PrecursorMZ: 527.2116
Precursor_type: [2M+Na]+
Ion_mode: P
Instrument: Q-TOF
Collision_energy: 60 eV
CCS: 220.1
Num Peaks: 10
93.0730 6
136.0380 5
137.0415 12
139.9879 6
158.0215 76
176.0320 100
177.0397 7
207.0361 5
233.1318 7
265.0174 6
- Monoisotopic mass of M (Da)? 252.1110
- formula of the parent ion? C24H32N4NaO8+
- Label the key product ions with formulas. 158.0215 C7H5NNaO2+, 139.9879 C7HNaO2+, 136.0380 C5H7NNaO2+
- Determine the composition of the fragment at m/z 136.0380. C5H7NNaO2+
- Which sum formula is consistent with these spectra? C12H16N2O4
- DBE: 6
- Functional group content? carboxylic acid, amide, pyridine
- SMILES: CCCN(CC(=O)O)C(=O)c1ccc(C)[nH]c1=O
